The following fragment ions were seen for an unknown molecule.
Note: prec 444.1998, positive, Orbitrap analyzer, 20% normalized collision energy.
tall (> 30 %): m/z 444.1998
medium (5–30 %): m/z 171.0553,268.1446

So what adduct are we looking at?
[M+H]+
Exact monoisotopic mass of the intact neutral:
443.1933
State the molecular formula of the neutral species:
C23H24F3N5O
Rings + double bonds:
13
Functional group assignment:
amide; benzene ring; pyridine; piperidine; pyrazole; trifluoromethyl
Q: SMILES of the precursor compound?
CN(CC1CCN(C(=O)c2cccc(-n3cccn3)c2)CC1)c1cc(C(F)(F)F)ccn1
